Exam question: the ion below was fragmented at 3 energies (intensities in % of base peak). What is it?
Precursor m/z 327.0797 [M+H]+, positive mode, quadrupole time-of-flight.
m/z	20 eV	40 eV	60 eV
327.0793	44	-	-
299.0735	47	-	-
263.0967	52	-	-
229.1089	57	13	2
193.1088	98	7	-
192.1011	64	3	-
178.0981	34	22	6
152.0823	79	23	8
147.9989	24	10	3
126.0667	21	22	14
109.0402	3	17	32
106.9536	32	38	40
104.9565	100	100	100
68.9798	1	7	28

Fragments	193.1088 C9H13N4O+; 178.0981 C9H12N3O+; 152.0823 C7H10N3O+; 126.0667 C5H8N3O+; 109.0402 C5H5N2O+
Formula	C12H15ClN6OS
Smiles	C1CN(c2nccc(OC)n2)CCN1Cc1nnsc1Cl
